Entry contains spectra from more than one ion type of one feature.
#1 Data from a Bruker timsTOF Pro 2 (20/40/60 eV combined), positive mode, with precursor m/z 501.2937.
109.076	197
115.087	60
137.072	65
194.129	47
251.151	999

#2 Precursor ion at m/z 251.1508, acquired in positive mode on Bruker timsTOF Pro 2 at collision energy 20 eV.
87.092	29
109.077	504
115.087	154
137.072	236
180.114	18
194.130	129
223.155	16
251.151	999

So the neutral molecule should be 250.1432 from 501.2937 as [2M+H]+, 250.1435 from 251.1508 as [M+H]+.
- what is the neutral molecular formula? C12H18N4O2
- Identify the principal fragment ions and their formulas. from the [M+H]+ precursor, 194.130 C10H16N3O+; 137.072 C7H9N2O+; 115.087 C5H11N2O+; 109.077 C6H9N2+
- Any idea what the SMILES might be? Cc1n[nH]c(C)c1CC(=O)N1CCN(C)C(=O)C1
